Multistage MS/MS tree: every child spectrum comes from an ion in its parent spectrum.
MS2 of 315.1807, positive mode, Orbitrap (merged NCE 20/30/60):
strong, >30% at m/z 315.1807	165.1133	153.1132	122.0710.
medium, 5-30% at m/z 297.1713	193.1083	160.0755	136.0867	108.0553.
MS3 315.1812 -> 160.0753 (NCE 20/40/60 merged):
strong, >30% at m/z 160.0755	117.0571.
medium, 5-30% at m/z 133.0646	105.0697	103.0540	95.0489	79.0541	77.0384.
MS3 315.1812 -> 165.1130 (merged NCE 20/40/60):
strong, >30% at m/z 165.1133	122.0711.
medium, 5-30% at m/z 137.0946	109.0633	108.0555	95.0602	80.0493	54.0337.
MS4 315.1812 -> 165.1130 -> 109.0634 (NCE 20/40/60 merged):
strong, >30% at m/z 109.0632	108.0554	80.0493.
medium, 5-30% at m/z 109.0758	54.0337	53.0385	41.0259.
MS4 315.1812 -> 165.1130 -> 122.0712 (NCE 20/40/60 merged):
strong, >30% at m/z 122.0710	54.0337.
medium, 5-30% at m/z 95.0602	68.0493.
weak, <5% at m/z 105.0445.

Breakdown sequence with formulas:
C17H23N4O2+ -(C7H13N3O)-> C10H10NO+
C17H23N4O2+ -(C9H10O2)-> C8H13N4+ -(C3H6N)-> C5H7N3+
C17H23N4O2+ -(C9H10O2)-> C8H13N4+ -(C2H5N)-> C6H8N3+
Adduct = [M+H]+
Formula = C17H22N4O2
Name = 2-(3,5-dimethylphenoxy)-N'-[(E)-(1-ethyl-5-methyl-1H-pyrazol-4-yl)methylidene]acetohydrazide
Smiles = CCn1ncc(C=NNC(=O)COc2cc(C)cc(C)c2)c1C
